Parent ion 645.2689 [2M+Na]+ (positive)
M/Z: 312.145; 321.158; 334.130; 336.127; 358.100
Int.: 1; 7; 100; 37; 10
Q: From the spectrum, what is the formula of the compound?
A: C15H22ClN3O2
Q: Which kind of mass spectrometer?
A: Bruker timsTOF Pro 2
Q: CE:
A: stepped 20/40/60 eV
Q: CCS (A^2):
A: 254.0
